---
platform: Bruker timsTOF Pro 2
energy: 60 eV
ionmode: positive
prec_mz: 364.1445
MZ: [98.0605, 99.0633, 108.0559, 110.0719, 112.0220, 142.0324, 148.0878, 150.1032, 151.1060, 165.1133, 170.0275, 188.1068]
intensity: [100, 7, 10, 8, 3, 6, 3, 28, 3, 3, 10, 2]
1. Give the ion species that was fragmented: [M+H]+
2. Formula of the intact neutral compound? C16H21N5O3S
3. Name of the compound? 2-(methoxymethyl)-4-methyl-N-[1-(1-methyl-1H-pyrazol-3-yl)-2-oxopiperidin-3-yl]-1,3-thiazole-5-carboxamide
4. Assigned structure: C(OC)c1nc(C)c(C(=O)NC2CCCN(c3ccn(C)n3)C2=O)s1
